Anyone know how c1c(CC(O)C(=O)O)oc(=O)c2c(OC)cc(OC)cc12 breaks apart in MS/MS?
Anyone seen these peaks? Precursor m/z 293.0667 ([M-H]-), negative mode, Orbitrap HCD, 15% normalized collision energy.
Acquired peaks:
72.9931 36
157.0662 2
187.0763 10
219.0659 5
231.0657 9
275.0550 100
293.0656 14
